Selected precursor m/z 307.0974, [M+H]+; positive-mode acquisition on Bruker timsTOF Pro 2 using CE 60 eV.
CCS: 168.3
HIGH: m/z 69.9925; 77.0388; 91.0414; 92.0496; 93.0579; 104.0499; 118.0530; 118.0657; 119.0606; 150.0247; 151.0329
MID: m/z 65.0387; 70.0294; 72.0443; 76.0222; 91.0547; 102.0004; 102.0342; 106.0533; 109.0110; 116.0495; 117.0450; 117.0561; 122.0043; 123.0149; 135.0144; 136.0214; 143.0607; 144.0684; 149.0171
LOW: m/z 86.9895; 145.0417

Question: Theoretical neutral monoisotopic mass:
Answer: 306.0899
Question: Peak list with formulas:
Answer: 102.0004 C3H4NOS+; 77.0388 C6H5+; 69.9925 C2NO2+
Question: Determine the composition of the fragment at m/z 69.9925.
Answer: C2NO2+
Question: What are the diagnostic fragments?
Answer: 77.0388 = phenyl
Question: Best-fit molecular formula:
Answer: C12H14N6O2S
Question: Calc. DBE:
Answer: 9
Question: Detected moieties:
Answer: amide, urea, thioether, benzene ring
Question: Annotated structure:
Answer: CNC(=O)NC(=O)C(C)Sc1nnnn1-c1ccccc1
